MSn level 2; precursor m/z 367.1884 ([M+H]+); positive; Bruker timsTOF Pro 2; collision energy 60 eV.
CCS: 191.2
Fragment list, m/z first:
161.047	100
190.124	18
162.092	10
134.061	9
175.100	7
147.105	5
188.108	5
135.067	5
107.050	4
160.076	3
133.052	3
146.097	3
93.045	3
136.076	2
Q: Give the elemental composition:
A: C19H22N6O2
Q: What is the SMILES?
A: O(C)c1cccc(N2CCCC(NC(=O)Nc3nc4ccccn4n3)C2)c1
Q: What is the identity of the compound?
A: 1-[1-(3-methoxyphenyl)piperidin-3-yl]-3-{[1,2,4]triazolo[1,5-a]pyridin-2-yl}urea
